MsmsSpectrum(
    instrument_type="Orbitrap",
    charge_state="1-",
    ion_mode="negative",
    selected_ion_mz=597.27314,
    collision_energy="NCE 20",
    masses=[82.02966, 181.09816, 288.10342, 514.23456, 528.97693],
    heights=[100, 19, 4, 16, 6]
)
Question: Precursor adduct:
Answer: [M-H]-
Question: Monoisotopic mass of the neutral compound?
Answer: 598.2803
Question: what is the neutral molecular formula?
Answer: C31H39FN4O7
Question: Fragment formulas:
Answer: 181.09816 C9H13N2O2-; 82.02966 C4H4NO-
Question: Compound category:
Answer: Organic acids and derivatives > Carboxylic acids and derivatives > Carboxylic acid derivatives
Question: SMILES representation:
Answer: CCOC(=O)C=CC(CC1CCNC1=O)NC(=O)C(CC(=O)C(NC(=O)c1cc(C)on1)C(C)C)Cc1ccc(F)cc1
Question: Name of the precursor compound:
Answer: Rupintrivir
